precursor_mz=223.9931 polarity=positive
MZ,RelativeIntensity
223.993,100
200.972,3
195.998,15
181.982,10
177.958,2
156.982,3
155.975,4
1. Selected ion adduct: [M+H-H2O]+
2. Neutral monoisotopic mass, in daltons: 240.9964
3. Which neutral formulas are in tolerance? C10H8ClNO2S (-0.2 ppm), C8H2ClF2N5 (-1.2 ppm), C6H6F3N3S2 (+3.6 ppm), C7H6ClF2NO4 (+4.3 ppm), C7H9ClFNO3S (-4.9 ppm); 11 CHNOPSFCl formulas within 5 ppm
4. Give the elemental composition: C10H8ClNO2S
5. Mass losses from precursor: CO (carbon monoxide) to 195.998
6. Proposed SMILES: O=C(O)CCc1nc2cc(Cl)ccc2s1
7. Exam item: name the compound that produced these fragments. 3-(5-chloro-1,3-benzothiazol-2-yl)propanoic acid
8. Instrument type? Orbitrap ID-X
9. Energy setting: 20% (normalized)
